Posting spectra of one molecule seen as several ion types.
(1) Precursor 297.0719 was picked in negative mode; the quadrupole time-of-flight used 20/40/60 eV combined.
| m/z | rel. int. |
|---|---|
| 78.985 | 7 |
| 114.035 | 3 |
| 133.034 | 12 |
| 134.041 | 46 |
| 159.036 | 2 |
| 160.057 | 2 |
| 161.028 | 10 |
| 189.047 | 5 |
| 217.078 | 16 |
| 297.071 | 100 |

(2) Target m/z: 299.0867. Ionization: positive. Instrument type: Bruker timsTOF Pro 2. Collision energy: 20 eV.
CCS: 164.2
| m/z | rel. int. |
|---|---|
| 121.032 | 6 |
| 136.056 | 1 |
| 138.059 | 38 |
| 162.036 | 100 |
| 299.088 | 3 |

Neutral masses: 298.0792 from 297.0719 as [M-H]-, 298.0794 from 299.0867 as [M+H]+.
What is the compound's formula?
C13H15FN2O3S
Give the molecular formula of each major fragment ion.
from the [M-H]- precursor, 217.078 C12H10FN2O-, 189.047 C10H6FN2O-, 134.041 C8H5FN-, 114.035 C8H4N-, 78.985 CH3O2S-
Connectivity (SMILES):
CS(=O)(=O)CCCNC(=O)c1c[nH]c2ccc(F)cc12
